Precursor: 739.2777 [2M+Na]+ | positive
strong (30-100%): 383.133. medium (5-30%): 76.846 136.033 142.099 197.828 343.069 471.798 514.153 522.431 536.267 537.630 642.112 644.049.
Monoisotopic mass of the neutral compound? 358.1448
What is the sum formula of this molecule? C20H23ClN2O2
Instrument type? Bruker timsTOF Pro 2
CE: 20 eV
CCS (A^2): 251.9
